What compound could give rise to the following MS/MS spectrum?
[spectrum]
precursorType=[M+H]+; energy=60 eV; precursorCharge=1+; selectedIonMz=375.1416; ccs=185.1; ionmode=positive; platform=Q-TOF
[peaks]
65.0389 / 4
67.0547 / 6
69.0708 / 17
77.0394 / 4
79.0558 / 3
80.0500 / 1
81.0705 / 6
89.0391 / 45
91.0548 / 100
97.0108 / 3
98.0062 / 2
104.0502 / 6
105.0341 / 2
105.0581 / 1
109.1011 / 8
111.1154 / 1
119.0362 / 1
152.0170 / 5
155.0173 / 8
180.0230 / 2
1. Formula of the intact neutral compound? C16H26N2O4S2
2. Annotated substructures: sulfonamide; benzene ring
3. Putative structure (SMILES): CNS(=O)(=O)c1cccc(CNS(=O)(=O)CC2(C)CCCCC2)c1
